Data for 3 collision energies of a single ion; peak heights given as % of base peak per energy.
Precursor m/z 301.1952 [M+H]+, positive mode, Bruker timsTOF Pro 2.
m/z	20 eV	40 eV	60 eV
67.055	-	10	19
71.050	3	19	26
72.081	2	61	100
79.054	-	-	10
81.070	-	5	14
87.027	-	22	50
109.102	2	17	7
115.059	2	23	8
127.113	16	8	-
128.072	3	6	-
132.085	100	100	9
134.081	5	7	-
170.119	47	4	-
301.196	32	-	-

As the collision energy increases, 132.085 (C6H14NS+) gives way to 72.081 (C4H10N+) as the dominant ion.
1. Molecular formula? C15H28N2O2S
2. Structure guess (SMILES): O1CCCC1CCC(C)NC(=O)N1CCSC(C)(C)C1
3. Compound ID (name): 2,2-dimethyl-N-[4-(oxolan-2-yl)butan-2-yl]thiomorpholine-4-carboxamide
